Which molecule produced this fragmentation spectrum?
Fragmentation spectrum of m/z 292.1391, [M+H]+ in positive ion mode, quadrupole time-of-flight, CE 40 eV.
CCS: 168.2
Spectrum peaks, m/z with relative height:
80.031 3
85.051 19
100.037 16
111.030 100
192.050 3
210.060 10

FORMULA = C11H16F3N5O
GROUPS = urea, trifluoromethyl
SMILES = O=C(NCC(F)(F)F)Nc1ncn(C2CCCCC2)n1
